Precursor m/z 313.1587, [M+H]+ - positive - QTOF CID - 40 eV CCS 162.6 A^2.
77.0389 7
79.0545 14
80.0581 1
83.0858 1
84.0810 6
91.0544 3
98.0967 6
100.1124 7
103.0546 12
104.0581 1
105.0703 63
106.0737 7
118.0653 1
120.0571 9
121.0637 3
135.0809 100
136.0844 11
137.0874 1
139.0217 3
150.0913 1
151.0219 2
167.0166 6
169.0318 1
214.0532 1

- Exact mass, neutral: 312.1508
- Which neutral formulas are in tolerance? C15H22ClFN4 (-0.9 ppm), C15H24N2O3S (+2.1 ppm), C20H21FO2 (-3.6 ppm), C12H22F2N2O5 (+5.6 ppm); 35 CHNOPSFCl formulas within 10 ppm
- Composition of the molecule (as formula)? C15H24N2O3S
- Formula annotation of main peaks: 135.0809 C9H11O+, 120.0571 C8H8O+, 105.0703 C8H9+, 103.0546 C8H7+, 100.1124 C6H14N+, 98.0967 C6H12N+, 79.0545 C6H7+, 77.0389 C6H5+
- Which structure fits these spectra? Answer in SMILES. O(C)c1ccccc1CCNS(=O)(=O)N1CCCCC1C
